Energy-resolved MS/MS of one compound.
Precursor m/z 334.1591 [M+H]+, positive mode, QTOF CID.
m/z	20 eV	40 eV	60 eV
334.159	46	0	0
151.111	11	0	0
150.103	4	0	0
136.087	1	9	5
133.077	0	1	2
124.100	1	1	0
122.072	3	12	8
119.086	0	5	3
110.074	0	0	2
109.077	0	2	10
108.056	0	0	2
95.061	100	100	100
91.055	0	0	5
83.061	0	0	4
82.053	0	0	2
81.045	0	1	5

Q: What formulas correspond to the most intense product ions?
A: 122.072 C6H8N3+; 95.061 C5H7N2+
Q: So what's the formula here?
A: C17H23N3O2S
Q: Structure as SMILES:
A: Cc1cc(C)c(S(=O)(=O)N(Cc2nccn2C)C2CC2)c(C)c1
Q: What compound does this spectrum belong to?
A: N-cyclopropyl-2,4,6-trimethyl-N-[(1-methyl-1H-imidazol-2-yl)methyl]benzene-1-sulfonamide
